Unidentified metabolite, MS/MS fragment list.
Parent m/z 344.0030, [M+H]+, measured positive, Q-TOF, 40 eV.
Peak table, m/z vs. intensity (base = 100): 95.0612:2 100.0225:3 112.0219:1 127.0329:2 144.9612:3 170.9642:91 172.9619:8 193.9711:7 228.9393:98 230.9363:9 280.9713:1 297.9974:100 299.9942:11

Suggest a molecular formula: C13H11Cl2N3O2S. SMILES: O=C(O)C1CCCN1c1nnc(-c2cc(Cl)cc(Cl)c2)s1.
